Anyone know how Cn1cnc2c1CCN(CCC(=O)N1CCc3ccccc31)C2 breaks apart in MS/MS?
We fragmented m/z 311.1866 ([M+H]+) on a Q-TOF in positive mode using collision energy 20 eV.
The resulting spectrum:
picco 150.1032: 1.00 C8H12N3+
picco 311.1872: 0.77 C18H23N4O+
picco 203.1187: 0.76 C12H15N2O+
picco 109.0764: 0.67 C6H9N2+
picco 132.0812: 0.10 C9H10N+
picco 118.0657: 0.05 C8H8N+
picco 174.0916: 0.02 C11H12NO+
